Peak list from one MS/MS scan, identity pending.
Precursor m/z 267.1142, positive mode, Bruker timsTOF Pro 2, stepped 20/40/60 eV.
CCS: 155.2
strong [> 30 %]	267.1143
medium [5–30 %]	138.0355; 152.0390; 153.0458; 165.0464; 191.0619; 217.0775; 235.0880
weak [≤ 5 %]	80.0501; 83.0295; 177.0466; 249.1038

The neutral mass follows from [M+H]+ as 267.1142 - 1.0073 = 266.1069 Da.
Mass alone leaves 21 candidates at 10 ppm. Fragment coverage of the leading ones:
C13H15FN2O3 +1.0 ppm, 68%
C14H19O3P -1.0 ppm, 57%
C7H16FN6O2P +4.8 ppm, 43%
m/z 138.0355: C7H5FNO+ (C13H15FN2O3); unassigned (C14H19O3P).
Fragment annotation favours C13H15FN2O3, with a +1.0 ppm error and RDBE of 7.
Major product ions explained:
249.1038 C13H14FN2O2+, loss of water (H2O)
235.0880 C12H12FN2O2+, loss of methanol (CH4O)
217.0775 C12H10FN2O+, loss of CH6O2
191.0619 C10H8FN2O+, loss of C3H8O2
177.0466 C9H6FN2O+, loss of C4H10O2
165.0464 C8H6FN2O+, loss of C5H10O2
153.0458 C7H6FN2O+, loss of C6H10O2
152.0390 C7H5FN2O+, loss of C6H11O2
138.0355 C7H5FNO+, loss of C6H11NO2
Structural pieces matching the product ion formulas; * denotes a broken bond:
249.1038 *C1CC(COC)N(c2nc3c(F)cccc3o2)C1
235.0880 *CC1CC(O)CN1c1nc2c(F)cccc2o1
217.0775 *CC1CC(*)CN1c1nc2c(F)cccc2o1
165.0464 *CN(*)c1nc2c(F)cccc2o1
Correct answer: COCC1CC(O)CN1c1nc2c(F)cccc2o1 with formula C13H15FN2O3
